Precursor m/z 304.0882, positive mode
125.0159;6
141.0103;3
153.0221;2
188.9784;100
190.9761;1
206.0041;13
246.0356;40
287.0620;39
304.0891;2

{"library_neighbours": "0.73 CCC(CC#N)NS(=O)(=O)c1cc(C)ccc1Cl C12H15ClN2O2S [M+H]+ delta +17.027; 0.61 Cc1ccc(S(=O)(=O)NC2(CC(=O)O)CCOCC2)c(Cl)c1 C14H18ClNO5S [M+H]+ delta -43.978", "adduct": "[M+NH4]+", "candidate_formulas": "C12H15ClN2O2S (+0.3 ppm), C11H17Cl2FO3 (+1.7 ppm), C7H10ClF3N6O (-4.5 ppm), C17H12ClFO (-5.9 ppm), C10H14ClF3N2S (+8.9 ppm); 50 CHNOPSFCl formulas within 10 ppm", "formula": "C12H15ClN2O2S", "precursor_ion": "C12H19ClN3O2S+", "fragments": "287.0620 C12H16ClN2O2S+, 246.0356 C10H13ClNO2S+, 188.9784 C7H6ClO2S+", "smiles": "CCC(CC#N)NS(=O)(=O)c1ccc(C)cc1Cl", "name": "2-chloro-N-(1-cyanobutan-2-yl)-4-methylbenzene-1-sulfonamide", "instrument": "Bruker timsTOF Pro 2", "collision_energy": "20 eV", "ccs": "167.1"}
